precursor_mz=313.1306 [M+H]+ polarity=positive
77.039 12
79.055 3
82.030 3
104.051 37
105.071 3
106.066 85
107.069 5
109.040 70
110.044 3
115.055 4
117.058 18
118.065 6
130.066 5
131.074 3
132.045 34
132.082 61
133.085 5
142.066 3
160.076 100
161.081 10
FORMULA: C16H16N4O3
GROUPS: amide, lactam, methoxy, benzene ring
SMILES: COc1cncc(C(=O)NC2CCN(c3ccccc3)C2=O)n1
NAME: 6-methoxy-N-(2-oxo-1-phenylpyrrolidin-3-yl)pyrazine-2-carboxamide
INSTRUMENT: Bruker timsTOF Pro 2
COLLISION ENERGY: 40 eV
CCS: 173.1
